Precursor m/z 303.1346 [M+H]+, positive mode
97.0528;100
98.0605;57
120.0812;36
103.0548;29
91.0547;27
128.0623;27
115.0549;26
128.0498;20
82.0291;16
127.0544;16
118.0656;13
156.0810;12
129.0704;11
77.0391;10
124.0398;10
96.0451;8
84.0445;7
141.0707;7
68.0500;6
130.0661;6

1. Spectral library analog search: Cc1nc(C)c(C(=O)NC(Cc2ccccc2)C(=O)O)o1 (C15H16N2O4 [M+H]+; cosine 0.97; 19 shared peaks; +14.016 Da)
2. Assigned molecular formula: C16H18N2O4
3. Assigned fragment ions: 120.0812 C8H10N+, 98.0605 C5H8NO+, 97.0528 C5H7NO+
4. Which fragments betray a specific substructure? 120.0812 = phenylalanine immonium, 91.0547 = benzyl/tropylium, 77.0391 = phenyl
5. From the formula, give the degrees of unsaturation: 9
6. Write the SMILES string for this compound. COC(=O)C(Cc1ccccc1)NC(=O)c1oc(C)nc1C
7. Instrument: Bruker timsTOF Pro 2
8. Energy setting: 60 eV
9. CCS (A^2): 173.6
